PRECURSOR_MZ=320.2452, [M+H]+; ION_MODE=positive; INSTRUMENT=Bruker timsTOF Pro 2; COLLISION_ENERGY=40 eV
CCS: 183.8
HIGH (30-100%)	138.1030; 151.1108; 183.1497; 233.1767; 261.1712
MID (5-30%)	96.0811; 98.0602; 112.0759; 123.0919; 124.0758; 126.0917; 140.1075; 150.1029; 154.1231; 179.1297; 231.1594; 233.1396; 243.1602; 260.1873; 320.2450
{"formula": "C17H29N5O", "smiles": "Cc1cc(CN2CCC(C(=O)NC(C)C)CC2)nc(N(C)C)n1"}
